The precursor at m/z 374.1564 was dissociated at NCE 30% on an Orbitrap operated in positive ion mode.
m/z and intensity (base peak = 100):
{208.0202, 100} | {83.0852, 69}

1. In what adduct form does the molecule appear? [M+H]+
2. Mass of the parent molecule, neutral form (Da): 373.1494
3. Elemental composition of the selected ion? C16H28N3O3S2+
4. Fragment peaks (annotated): 208.0202 C5H10N3O2S2+, 83.0852 C6H11+
5. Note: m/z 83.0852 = C6H11+
6. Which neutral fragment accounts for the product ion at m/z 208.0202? C11H18O
7. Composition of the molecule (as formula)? C16H27N3O3S2
8. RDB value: 5
9. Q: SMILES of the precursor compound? CCCCC1CCC(C(=O)Nc2nnc(S(=O)(=O)CCC)s2)CC1
